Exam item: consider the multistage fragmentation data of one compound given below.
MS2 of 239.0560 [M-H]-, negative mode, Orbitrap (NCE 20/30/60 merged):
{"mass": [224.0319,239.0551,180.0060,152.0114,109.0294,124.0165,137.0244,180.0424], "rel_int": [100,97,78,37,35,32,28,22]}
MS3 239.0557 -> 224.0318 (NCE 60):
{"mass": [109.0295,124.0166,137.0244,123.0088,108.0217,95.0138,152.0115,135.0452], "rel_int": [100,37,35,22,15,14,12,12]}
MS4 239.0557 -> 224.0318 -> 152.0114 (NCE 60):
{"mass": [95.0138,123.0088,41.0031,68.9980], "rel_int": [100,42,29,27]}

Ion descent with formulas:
C11H11O6- -(CH3)-> C10H8O6- -(C3H4O2)-> C7H4O4-
{"formula": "C11H12O6", "smiles": "COc1c(O)cc2c(c1O)C(C(C)O)OC2=O", "name": "4,6-dihydroxy-3-(1-hydroxyethyl)-5-methoxy-3H-2-benzofuran-1-one"}
